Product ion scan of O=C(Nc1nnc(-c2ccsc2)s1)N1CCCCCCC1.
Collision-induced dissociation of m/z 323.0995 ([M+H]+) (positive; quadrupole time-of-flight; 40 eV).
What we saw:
209.979 100
140.107 22
112.112 9
110.006 6
114.128 4
95.086 3
97.101 3
84.081 3
CCS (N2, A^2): 176.6
